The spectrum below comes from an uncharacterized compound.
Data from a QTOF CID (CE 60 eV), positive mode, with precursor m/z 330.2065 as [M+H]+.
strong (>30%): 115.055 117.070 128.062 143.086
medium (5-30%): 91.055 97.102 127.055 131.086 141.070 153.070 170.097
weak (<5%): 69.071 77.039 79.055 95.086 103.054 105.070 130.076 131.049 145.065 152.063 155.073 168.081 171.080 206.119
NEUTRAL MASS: 329.1991
PRECURSOR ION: C20H28NO3+
FRAGMENTS: 143.086 C11H11+, 128.062 C10H8+, 117.070 C9H9+
DIAGNOSTIC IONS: 91.055 = benzyl/tropylium
FORMULA: C20H27NO3
RDBE: 8
GROUPS: carboxylic acid, amide, benzene ring, piperidine
SMILES: CC1CCCC(C(=O)N2CCC(c3ccccc3C(=O)O)CC2)C1
